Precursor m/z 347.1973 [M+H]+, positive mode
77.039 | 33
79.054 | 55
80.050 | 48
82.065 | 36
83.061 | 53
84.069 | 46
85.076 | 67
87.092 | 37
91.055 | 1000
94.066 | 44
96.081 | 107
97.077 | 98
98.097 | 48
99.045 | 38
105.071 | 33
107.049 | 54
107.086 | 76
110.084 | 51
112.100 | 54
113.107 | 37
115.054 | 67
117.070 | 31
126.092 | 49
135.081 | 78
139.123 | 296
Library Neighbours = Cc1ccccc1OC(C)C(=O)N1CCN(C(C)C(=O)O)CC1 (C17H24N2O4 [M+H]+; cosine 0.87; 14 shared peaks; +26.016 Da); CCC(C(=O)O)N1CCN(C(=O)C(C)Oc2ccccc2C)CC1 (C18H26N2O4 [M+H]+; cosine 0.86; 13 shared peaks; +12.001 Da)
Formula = C19H26N2O4
Smiles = Cc1ccccc1OC(C)C(=O)N1CCN(C(C(=O)O)C2CC2)CC1
Instrument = Bruker timsTOF Pro 2
Collision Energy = 60 eV
Ccs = 179.6
